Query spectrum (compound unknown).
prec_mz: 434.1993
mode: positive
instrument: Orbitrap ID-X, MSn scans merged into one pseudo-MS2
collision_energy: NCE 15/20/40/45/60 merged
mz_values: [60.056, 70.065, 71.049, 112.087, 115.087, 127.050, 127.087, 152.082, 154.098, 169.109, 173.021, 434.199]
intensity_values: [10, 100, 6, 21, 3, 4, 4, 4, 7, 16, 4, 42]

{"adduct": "[M+H]+", "formula": "C15H27N7O8", "class": "Carboxylic acids and derivatives / Amino acids, peptides, and analogues", "smiles": "OC(=O)C(CO)NC(=O)C(CC(=O)O)NC(=O)CNC(=O)C(N)CCCN=C(N)N", "name": "Arg-gly-asp-ser"}
